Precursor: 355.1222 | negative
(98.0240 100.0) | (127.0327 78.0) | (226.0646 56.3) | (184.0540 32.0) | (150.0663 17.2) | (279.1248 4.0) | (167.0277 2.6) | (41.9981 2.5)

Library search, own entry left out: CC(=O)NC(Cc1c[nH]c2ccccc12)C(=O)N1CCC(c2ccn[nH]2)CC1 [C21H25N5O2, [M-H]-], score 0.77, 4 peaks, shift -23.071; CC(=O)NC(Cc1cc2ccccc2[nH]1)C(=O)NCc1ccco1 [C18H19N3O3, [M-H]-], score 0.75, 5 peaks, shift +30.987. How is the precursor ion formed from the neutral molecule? [M-H]-. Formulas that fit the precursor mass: C11H25N4O5PS (+3.2 ppm), C18H20N4O2S (-3.4 ppm), C18H25FO2S2 (+4.1 ppm), C10H22ClFN8OS (-4.2 ppm); 40 CHNOPSFCl formulas within 5 ppm. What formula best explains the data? C18H20N4O2S. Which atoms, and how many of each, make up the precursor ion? C18H19N4O2S-. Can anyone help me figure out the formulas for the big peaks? 226.0646 C9H12N3O2S-, 184.0540 C7H10N3OS-, 127.0327 C5H7N2S-, 98.0240 C4H4NO2-. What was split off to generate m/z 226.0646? C9H7N. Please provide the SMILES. CC(=O)NC(Cc1c[nH]c2ccccc12)C(=O)Nc1nc(C)c(C)s1. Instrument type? Orbitrap ID-X. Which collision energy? NCE 30%.
